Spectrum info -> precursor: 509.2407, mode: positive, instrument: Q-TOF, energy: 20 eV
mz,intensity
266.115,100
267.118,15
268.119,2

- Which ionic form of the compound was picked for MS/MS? [2M+Na]+
- Formula: C15H17NO2
- Peak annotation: 266.115 C15H17NNaO2+
